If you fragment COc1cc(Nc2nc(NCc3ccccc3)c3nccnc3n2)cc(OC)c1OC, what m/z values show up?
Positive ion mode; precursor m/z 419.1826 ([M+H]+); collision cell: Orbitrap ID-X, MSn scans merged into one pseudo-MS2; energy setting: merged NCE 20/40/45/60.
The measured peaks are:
65.0385|24.1 91.0541|100.0(C7H7+) 213.0883|4.0 227.0675|11.7 236.0933|3.5(C13H10N5+) 239.1039|4.5 267.0988|23.1(C13H11N6O+) 270.0858|9.5 295.0942|6.0(C14H11N6O2+) 313.1046|26.5(C14H13N6O3+) 357.1457|7.6(C20H17N6O+) 358.1535|12.2 385.1411|3.4(C21H17N6O2+) 389.1360|13.1(C20H17N6O3+) 403.1520|5.6(C21H19N6O3+) 419.1828|86.4(C22H23N6O3+)
